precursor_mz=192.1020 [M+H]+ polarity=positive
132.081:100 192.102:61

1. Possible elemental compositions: C11H13NO2 (+0.5 ppm), C6H14ClN5 (+5.0 ppm)
2. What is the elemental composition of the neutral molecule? C11H13NO2
3. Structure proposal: O=C(O)CC1NCCc2ccccc21
4. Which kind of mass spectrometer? Orbitrap ID-X
5. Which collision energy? NCE 15%
